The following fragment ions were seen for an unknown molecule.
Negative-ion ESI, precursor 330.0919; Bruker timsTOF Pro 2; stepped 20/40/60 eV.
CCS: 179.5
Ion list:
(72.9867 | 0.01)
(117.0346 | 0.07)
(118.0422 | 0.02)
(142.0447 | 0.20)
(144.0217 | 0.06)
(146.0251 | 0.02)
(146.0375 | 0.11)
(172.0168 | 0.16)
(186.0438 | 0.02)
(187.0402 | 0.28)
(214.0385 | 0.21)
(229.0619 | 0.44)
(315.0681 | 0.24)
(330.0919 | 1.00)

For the [M-H]- case the neutral comes to 330.0919 + 1.0073 = 331.0992 Da.
Elemental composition C16H17N3O3S (+0.3 ppm, RDBE 10), picked from 66 formulas within 10 ppm.
Fragment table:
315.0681 C15H13N3O3S-, loss of a methyl radical (CH3)
187.0402 C11H7O3-, loss of C5H9N3S
142.0447 C5H8N3S-, loss of C11H8O3
117.0346 C8H5O-, loss of C8H11N3O2S
Observed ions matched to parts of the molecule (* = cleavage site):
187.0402 *C(=O)Cc1coc2ccc(OC)cc12
142.0447 *Nc1nnc(CCC)s1
117.0346 *c1ccc2occ(*)c2c1
It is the C16H17N3O3S compound drawn as CCCc1nnc(NC(=O)Cc2coc3ccc(OC)cc23)s1.
